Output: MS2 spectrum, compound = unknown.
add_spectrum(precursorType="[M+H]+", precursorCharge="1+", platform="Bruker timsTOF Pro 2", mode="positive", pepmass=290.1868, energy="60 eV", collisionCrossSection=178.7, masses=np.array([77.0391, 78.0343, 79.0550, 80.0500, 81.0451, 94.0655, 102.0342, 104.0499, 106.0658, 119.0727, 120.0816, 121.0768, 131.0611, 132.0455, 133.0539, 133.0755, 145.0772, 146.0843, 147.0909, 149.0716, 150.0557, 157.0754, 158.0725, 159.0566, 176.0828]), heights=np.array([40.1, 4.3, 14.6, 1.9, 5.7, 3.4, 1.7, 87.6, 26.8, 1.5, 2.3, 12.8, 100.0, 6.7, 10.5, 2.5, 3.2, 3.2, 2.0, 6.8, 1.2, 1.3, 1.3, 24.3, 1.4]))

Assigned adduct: [M+H]+. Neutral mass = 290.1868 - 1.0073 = 289.1795 Da.
With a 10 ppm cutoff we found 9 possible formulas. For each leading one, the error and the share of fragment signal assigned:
C9H23N9S -0.7 ppm, 31%
C16H23N3O2 +1.7 ppm, 98%
C11H24ClN7 +4.7 ppm, 21%
C9H20FN9O +7.1 ppm, 35%
The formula C16H23N3O2 best accounts for the observed fragments, at +1.7 ppm and RDBE 7.
Interpreting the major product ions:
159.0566 C9H7N2O+, loss of C7H17NO
131.0611 C8H7N2+, loss of C8H17NO2
106.0658 C7H8N+, loss of C9H16N2O2
104.0499 C7H6N+, loss of C9H18N2O2
94.0655 C6H8N+, loss of C10H16N2O2
79.0550 C6H7+, loss of C10H17N3O2
Fragment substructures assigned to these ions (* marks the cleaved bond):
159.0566 *C(=O)c1ccc2cncn2c1C
131.0611 *c1ccc2cncn2c1C
Conclusion: N-(1-hydroxy-4,4-dimethylpentan-2-yl)-5-methylimidazo[1,5-a]pyridine-6-carboxamide, C16H23N3O2, O=C(NC(CO)CC(C)(C)C)c1ccc2cncn2c1C.
